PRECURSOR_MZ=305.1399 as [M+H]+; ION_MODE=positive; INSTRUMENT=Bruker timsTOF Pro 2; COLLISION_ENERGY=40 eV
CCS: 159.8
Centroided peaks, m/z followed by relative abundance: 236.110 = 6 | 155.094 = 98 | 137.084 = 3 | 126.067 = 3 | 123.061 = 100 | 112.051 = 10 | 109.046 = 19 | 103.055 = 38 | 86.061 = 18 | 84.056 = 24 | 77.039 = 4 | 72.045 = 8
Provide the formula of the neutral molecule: C15H17FN4O2. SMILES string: O=C(CCc1ccccc1F)N1CCOC(c2nc[nH]n2)C1.
